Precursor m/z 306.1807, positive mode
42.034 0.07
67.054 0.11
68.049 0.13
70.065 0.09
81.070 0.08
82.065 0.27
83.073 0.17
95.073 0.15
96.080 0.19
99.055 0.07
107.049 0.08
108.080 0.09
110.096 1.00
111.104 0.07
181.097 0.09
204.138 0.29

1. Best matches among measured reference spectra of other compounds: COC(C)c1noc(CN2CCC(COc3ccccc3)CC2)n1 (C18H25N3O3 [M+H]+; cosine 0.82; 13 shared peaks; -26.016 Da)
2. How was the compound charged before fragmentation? [M+H]+
3. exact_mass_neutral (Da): 305.1739
4. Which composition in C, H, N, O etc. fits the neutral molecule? C16H23N3O3
5. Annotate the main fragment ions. 204.138 C13H18NO+; 110.096 C7H12N+; 96.080 C6H10N+; 95.073 C6H9N+; 83.073 C5H9N+; 82.065 C5H8N+; 68.049 C4H6N+; 67.054 C5H7+
6. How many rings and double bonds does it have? 7
7. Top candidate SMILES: c1(OCC2CCN(CC(=O)NC(=O)NC)CC2)ccccc1
8. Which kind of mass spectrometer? Orbitrap ID-X
9. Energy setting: NCE 60
